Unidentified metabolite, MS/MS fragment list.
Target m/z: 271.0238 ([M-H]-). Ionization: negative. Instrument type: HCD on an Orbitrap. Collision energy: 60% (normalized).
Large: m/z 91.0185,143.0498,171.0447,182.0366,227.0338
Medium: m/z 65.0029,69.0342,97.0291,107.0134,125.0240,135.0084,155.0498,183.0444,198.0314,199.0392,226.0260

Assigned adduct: [M-H]-. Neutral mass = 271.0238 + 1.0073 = 272.0311 Da.
5 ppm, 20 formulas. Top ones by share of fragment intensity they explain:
C6H11F2N4O2PS +0.9 ppm, 82%
C15H9FO2S +1.3 ppm, 72%
C12H10F2O3S -2.9 ppm, 100%
C14H8O6 -3.7 ppm, 100%
Fragment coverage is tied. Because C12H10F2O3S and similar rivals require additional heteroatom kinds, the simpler C14H8O6 is chosen (-3.7 ppm; RDBE 11).
The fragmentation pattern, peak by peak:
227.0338 C13H7O4-, loss of carbon dioxide (CO2)
226.0260 C13H6O4-, loss of CHO2
199.0392 C12H7O3-, loss of C2O3
198.0314 C12H6O3-, loss of C2HO3
183.0444 C12H7O2-, loss of C2O4
182.0366 C12H6O2-, loss of C2HO4
These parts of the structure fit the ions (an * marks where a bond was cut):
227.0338 *c1cc(O)c2c(=O)c3cc(O)ccc3oc2c1
226.0260 *c1cc(O)c2c(=O)c3cc(O)ccc3oc2c1
Record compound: 2,8-dihydroxy-9-oxo-9h-xanthene-6-carboxylic acid [C14H8O6] O=C(O)c1cc(O)c2c(=O)c3cc(O)ccc3oc2c1
